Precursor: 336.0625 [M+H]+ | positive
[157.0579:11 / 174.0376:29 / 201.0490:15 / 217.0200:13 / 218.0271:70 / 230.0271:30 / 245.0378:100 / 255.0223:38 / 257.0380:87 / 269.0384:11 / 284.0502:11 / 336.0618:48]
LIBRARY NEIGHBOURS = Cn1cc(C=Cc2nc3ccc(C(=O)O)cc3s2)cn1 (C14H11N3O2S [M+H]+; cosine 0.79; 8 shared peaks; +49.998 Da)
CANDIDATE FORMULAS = C9H10F5N3O5 (+3.5 ppm), C15H11F2N3O2S (+3.6 ppm), C17H9F4NO2 (-5.1 ppm), C10H11F6N3OS (+7.5 ppm); 95 CHNOPSFCl formulas within 10 ppm
FORMULA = C15H11F2N3O2S
PRECURSOR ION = C15H12F2N3O2S+
SMILES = O=C(O)c1ccc2nc(C=Cc3cnn(CC(F)F)c3)sc2c1
INSTRUMENT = Bruker timsTOF Pro 2
COLLISION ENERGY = 40 eV
CCS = 181.9
